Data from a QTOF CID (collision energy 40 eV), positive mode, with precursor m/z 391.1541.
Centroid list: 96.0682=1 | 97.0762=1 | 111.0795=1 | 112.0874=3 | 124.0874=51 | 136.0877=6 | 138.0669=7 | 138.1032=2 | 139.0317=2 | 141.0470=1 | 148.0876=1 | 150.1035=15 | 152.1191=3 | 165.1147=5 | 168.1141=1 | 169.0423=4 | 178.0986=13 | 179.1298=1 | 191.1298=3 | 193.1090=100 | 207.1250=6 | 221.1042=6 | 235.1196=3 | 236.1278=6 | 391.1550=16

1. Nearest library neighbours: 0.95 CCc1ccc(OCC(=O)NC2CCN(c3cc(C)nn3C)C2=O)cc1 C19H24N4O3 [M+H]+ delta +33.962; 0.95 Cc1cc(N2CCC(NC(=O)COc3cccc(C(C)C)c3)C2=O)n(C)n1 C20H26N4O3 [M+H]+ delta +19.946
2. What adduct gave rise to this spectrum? [M+H]+
3. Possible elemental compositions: C15H32FO4PS2 (+1.2 ppm), C19H23ClN4O3 (+2.4 ppm), C10H27N6O6PS (+4.6 ppm), C15H24F5N2O2P (-7.0 ppm), C10H22F3N8O3P (-9.3 ppm); 134 CHNOPSFCl formulas within 10 ppm
4. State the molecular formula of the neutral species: C19H23ClN4O3
5. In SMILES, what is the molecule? Cc1cc(N2CCC(NC(=O)COc3cc(C)c(Cl)c(C)c3)C2=O)n(C)n1
6. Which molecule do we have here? 2-(4-chloro-3,5-dimethylphenoxy)-N-[1-(1,3-dimethyl-1H-pyrazol-5-yl)-2-oxopyrrolidin-3-yl]acetamide
